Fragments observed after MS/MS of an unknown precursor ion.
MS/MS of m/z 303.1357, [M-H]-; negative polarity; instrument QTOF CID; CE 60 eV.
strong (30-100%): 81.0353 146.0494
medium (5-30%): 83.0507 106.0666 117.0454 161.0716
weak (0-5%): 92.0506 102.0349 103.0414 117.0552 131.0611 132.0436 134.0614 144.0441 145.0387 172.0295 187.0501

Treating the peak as [M-H]- leaves a neutral of 303.1357 + 1.0073 = 304.1430 Da.
My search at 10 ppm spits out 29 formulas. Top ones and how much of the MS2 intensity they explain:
C16H20N2O4 +2.2 ppm, 100%
C10H21N6O3P +5.6 ppm, 100%
C9H17FN8O3 +7.3 ppm, 100%
Candidate C16H20N2O4 preferred (+2.2 ppm, RDBE 8); candidates such as C10H21N6O3P achieve the same coverage only with more heteroatom kinds.
Given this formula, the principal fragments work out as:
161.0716 C9H9N2O-, loss of C7H10O3
146.0494 C8H6N2O-, loss of C8H13O3
134.0614 C8H8NO-, loss of C8H11NO3
117.0454 C7H5N2-, loss of C9H14O4
106.0666 C7H8N-, loss of C9H11NO4
83.0507 C5H7O-, loss of C11H12N2O3
81.0353 C5H5O-, loss of C11H14N2O3
Substructure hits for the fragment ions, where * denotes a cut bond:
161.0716 *Nc1cccc2c1CN(C)C2=O
146.0494 *Nc1cccc2c1CN(*)C2=O
134.0614 *c1cccc2c1CN(*)C2=O
Match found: C16H20N2O4 / COC(=O)CCCCC(=O)Nc1cccc2c1CN(C)C2=O
